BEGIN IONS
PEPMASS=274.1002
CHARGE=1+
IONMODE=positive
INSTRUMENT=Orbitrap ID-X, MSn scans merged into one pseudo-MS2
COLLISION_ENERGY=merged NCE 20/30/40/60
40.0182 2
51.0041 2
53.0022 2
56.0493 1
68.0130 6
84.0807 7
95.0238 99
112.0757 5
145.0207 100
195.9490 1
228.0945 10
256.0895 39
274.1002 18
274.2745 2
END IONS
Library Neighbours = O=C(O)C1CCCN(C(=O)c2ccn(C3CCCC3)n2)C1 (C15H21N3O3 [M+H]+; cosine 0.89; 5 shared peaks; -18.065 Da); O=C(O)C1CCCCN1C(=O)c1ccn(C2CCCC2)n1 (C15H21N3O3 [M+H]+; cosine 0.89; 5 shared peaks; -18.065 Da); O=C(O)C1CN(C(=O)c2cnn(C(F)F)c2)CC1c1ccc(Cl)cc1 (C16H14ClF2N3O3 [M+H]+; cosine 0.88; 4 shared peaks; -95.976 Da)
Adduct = [M+H]+
Formula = C11H13F2N3O3
Fragments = 256.0895 C11H12F2N3O2+, 228.0945 C10H12F2N3O+, 145.0207 C5H3F2N2O+, 112.0757 C6H10NO+, 95.0238 C4H3N2O+, 84.0807 C5H10N+, 68.0130 C3H2NO+
Diagnostic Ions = 84.0807 = tetrahydropyridinium (piperidine type)
Smiles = c1(C(=O)N2CCCC(C(=O)O)C2)cnn(C(F)F)c1
